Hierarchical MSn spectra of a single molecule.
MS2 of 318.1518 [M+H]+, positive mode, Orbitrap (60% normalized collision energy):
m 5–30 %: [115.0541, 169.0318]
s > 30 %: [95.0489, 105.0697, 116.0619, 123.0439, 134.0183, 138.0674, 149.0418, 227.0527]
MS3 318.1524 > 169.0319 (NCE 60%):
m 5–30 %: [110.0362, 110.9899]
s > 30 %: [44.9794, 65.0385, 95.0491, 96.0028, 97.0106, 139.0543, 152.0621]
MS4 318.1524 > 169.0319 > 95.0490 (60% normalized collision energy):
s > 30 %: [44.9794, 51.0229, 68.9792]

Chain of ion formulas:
C18H24NO2S+ -(C10H15N)-> C8H9O2S+ -(C2H2OS)-> C6H7O+
1. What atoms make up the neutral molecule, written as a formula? C18H23NO2S
2. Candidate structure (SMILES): CNC(C)Cc1ccccc1Sc1ccc(OC)c(OC)c1
